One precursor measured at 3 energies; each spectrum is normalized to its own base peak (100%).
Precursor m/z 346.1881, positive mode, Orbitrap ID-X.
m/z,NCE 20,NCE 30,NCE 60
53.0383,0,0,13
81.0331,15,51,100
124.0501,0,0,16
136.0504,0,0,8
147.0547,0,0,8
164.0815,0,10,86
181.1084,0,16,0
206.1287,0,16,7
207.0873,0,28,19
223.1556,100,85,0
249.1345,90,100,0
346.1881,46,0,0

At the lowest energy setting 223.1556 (C11H19N4O+) is the base peak; at the highest, 81.0331 (C5H5O+) is.
Q: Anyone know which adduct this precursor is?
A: [M+H]+
Q: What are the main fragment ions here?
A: 249.1345 C12H17N4O2+; 223.1556 C11H19N4O+; 207.0873 C9H11N4O2+; 206.1287 C11H16N3O+; 181.1084 C8H13N4O+; 164.0815 C8H10N3O+; 124.0501 C5H6N3O+; 81.0331 C5H5O+
Q: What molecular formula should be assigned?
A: C17H23N5O3
Q: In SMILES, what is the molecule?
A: CCCOc1nccnc1N1CCC(NC(=O)NCc2ccco2)C1
Q: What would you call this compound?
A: 1-[(FURAN-2-YL)METHYL]-3-[1-(3-PROPOXYPYRAZIN-2-YL)PYRROLIDIN-3-YL]UREA
